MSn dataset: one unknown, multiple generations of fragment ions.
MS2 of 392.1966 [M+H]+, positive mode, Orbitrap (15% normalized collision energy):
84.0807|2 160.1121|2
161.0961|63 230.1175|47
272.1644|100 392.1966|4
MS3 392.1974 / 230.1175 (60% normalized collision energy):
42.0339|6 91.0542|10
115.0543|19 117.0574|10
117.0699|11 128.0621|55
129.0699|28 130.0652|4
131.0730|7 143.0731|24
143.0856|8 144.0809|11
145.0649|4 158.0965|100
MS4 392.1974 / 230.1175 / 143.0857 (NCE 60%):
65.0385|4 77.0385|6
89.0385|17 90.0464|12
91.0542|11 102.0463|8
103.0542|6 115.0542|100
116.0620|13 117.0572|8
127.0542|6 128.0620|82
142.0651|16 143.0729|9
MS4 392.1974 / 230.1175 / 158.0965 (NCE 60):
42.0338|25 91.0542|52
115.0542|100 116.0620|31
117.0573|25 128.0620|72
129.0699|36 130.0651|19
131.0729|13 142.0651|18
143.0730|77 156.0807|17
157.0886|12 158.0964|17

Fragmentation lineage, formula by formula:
C23H26N3O3+, minus C9H10N2O gives C14H16NO2+, minus C3H5NO2 gives C11H11+
C23H26N3O3+, minus C9H10N2O gives C14H16NO2+, minus C3H4O2 gives C11H12N+
FORMULA	C23H25N3O3
SMILES	N#Cc1cccnc1OC1CCN(C(=O)C2(c3ccccc3)CCOCC2)CC1
